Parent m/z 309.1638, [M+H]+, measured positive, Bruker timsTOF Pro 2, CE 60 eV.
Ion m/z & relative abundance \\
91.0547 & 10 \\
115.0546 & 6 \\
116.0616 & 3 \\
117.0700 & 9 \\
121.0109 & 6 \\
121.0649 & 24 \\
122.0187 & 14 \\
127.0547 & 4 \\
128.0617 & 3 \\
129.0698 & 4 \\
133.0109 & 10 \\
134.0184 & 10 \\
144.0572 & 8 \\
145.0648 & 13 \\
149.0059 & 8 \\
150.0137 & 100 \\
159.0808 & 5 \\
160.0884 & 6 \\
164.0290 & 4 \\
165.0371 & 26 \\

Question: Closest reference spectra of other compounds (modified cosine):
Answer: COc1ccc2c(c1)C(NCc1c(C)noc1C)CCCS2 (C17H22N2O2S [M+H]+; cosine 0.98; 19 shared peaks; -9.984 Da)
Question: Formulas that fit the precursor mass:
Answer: C14H18F2N6 (+1.4 ppm), C16H24N2O2S (+2.2 ppm), C21H21FO (-3.6 ppm), C14H26FO4P (+4.1 ppm); 27 CHNOPSFCl formulas within 10 ppm
Question: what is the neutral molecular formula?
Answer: C16H24N2O2S
Question: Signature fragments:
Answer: 91.0547 = benzyl/tropylium
Question: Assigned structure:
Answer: c1c(OC)ccc2c1C(NCC(=O)N(C)CC)CCCS2
